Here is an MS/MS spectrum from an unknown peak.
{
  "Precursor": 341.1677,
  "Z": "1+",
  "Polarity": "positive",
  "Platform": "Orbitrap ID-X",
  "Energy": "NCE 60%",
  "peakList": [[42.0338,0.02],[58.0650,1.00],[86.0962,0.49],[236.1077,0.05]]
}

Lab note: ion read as [M+H]+, so M = 341.1677 - 1.0073 = 340.1604 Da.
Of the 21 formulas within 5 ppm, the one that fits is C20H24N2OS (-1.5 ppm, RDBE 10).
My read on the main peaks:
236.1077 C16H14NO+, loss of C4H11NS
86.0962 C5H12N+, loss of C15H13NOS
58.0650 C3H8N+, loss of C17H17NOS; dimethyliminium
Substructures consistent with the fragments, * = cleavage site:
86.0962 *CCCN(C)C
58.0650 *CN(C)C
Answer: Propionylpromazine; C20H24N2OS; c1cc(C(=O)CC)cc2c1Sc1ccccc1N2CCCN(C)C
